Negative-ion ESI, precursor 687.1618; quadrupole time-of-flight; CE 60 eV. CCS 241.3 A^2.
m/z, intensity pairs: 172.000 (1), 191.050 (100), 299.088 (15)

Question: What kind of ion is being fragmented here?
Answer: [2M-H]-
Question: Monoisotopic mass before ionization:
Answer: 344.0842
Question: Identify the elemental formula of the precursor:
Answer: C28H33F2N4O10S2-
Question: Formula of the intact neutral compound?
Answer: C14H17FN2O5S
Question: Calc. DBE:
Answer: 7
Question: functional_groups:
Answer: carboxylic acid; lactam; sulfonamide; benzene ring; aryl fluoride
Question: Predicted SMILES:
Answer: Cc1cc(C(=O)O)c(F)c(S(=O)(=O)N2CCC(=O)N(C)CC2)c1
